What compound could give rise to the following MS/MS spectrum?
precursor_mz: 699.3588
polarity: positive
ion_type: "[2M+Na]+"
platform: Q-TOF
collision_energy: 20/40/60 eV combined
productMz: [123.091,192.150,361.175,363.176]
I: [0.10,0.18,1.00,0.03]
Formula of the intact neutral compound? C18H22N6O
Structure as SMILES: Cc1nn(C)c(C)c1C1CCCN1Cc1nc(-c2ccccn2)no1
